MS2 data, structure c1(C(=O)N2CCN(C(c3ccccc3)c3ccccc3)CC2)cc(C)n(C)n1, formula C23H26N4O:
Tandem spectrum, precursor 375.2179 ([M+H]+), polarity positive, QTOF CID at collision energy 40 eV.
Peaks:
152.062 (8), 165.070 (8), 166.077 (5), 167.086 (100)
